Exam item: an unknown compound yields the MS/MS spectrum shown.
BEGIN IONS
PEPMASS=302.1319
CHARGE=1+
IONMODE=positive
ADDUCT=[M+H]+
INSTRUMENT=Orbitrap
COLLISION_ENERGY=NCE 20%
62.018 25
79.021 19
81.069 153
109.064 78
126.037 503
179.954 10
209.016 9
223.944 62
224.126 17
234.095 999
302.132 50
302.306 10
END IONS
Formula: C16H19N3OS
Smiles: O=C(NCC(c1ccsc1)n1cccn1)C1CC=CCC1
